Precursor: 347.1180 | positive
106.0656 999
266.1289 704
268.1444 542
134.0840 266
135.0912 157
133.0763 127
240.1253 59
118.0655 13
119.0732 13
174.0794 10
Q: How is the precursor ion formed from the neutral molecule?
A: [M+H]+
Q: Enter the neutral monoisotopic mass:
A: 346.1100
Q: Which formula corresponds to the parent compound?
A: C16H18N4O3S
Q: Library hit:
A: 3-(pyridin-4-yl)-N-(1-sulfamoyl-2,3-dihydro-1H-indol-6-yl)propanamide
Q: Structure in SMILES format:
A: NS(=O)(=O)N1CCc2ccc(NC(=O)CCc3ccncc3)cc21
Q: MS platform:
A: Bruker timsTOF Pro 2
Q: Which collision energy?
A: 40 eV
Q: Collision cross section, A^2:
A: 169.3
